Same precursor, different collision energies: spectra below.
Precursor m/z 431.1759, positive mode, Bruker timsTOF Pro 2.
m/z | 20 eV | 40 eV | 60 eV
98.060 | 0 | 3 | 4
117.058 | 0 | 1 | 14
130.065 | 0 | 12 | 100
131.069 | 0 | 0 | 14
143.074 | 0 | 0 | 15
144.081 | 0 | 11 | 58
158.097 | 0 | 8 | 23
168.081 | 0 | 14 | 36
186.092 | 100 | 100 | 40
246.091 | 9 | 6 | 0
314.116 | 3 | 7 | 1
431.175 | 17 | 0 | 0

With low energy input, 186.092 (C12H12NO+) is the prominent product ion; with high energy input, 130.065 (C9H8N+) is.
Question: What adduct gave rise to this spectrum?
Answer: [M+H]+
Question: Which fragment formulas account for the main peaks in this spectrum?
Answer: 186.092 C12H12NO+; 168.081 C12H10N+; 158.097 C11H12N+; 144.081 C10H10N+; 143.074 C10H9N+; 130.065 C9H8N+; 117.058 C8H7N+
Question: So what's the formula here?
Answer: C21H26N4O4S
Question: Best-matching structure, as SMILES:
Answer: Cc1noc(C)c1S(=O)(=O)N1CCN(C(=O)CCCc2c[nH]c3ccccc23)CC1
